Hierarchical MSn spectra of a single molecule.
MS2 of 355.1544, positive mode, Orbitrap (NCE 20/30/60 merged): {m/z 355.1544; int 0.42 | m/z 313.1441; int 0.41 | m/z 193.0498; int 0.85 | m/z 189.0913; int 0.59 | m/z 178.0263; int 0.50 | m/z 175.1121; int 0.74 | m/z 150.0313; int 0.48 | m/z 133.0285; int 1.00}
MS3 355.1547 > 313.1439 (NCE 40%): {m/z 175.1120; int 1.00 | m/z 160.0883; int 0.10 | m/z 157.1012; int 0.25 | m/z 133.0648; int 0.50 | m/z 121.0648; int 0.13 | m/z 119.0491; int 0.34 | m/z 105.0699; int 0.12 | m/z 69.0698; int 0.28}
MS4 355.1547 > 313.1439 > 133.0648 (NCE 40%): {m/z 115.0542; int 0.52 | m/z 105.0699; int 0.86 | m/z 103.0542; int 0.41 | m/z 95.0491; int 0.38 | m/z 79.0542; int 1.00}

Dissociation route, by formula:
C21H23O5+ -(C2H2O)-> C19H21O4+ -(C10H12O3)-> C9H9O+
adduct: [M+H]+
formula: C21H22O5
smiles: c1(OC)c(C=CC(=O)c2ccc(O)c(CC=C(C)C)c2)ccc(O)c1O
name: Licochalcone D
